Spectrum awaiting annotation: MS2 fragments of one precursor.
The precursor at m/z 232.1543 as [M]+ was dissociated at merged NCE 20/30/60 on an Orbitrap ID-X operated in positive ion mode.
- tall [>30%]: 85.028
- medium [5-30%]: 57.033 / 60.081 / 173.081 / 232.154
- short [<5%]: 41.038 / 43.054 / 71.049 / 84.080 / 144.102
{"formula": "C11H22NO4+", "smiles": "CCCC(=O)OC(CC(=O)O)C[N+](C)(C)C", "name": "O-Butanoylcarnitine", "reported_from": "Homo sapiens, Caenorhabditis elegans"}
